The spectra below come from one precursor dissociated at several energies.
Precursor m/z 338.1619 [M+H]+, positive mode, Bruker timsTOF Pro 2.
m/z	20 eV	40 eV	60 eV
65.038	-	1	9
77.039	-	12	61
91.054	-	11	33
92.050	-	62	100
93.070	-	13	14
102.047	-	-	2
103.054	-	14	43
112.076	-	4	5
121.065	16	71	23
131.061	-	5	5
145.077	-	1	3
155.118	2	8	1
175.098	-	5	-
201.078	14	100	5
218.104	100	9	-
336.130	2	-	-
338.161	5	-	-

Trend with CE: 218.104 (C10H12N5O+) dominant early, 92.050 (C6H6N+) dominant late.
What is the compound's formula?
C18H19N5O2
Suggested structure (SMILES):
c1ccc(Cn2ccc(NC(=O)NC(C)c3cccc(O)c3)n2)nc1
